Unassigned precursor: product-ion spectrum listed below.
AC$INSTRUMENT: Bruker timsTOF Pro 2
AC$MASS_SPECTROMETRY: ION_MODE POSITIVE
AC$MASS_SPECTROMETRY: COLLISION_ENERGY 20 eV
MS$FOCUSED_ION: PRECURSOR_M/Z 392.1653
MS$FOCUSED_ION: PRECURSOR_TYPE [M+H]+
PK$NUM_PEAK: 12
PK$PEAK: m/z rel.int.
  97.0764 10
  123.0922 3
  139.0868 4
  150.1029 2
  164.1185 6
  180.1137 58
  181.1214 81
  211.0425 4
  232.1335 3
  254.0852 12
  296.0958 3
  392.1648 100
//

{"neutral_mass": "391.1566", "formula": "C19H25N3O4S", "rdbe": "9", "smiles": "CCn1cc(C2CN(S(=O)(=O)c3cccc4c3OC(C)(C)C4)CCO2)cn1"}
